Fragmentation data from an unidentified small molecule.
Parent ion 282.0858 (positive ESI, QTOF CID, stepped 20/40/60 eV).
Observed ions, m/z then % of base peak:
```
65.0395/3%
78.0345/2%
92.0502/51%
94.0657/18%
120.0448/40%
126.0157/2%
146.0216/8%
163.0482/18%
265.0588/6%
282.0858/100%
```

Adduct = [M+H]+
Formula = C13H10F3N3O
Groups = amide, pyridine, trifluoromethyl
Smiles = Cc1ncccc1C(=O)Nc1cc(C(F)(F)F)ccn1
Name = 2-methyl-N-[4-(trifluoromethyl)pyridin-2-yl]pyridine-3-carboxamide
